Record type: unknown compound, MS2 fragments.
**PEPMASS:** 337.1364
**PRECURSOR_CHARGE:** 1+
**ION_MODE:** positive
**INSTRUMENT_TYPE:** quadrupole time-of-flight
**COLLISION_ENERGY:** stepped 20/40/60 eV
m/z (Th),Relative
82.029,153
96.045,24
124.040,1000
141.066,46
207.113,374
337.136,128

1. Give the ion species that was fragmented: [M+H]+
2. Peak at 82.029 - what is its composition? C4H4NO+
3. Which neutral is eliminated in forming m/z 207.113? C6H4F2O
4. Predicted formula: C17H18F2N2O3
5. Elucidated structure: Cc1nc(C(=O)NC2CCCC2Oc2cc(F)cc(F)c2)c(C)o1
